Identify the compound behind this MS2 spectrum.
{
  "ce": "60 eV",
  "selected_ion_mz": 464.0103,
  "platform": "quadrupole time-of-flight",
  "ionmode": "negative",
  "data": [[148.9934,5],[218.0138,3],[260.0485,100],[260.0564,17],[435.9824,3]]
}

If [M-H]- is correct, the neutral compound is 464.0103 + 1.0073 = 465.0176 Da.
Elemental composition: C19H20BrN3O2S2, -1.0 ppm, RDBE 11.
Peak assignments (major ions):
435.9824 C17H15BrN3O2S2-, loss of ethylene (C2H4)
260.0485 C12H10N3O2S-, loss of C7H9BrS
148.9934 C7H3NOS-, loss of C12H16BrN2OS
Correct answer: O=C1CCSc2ccc(C(=O)N3CCN(Cc4ccc(Br)s4)CC3)cc2N1 with formula C19H20BrN3O2S2
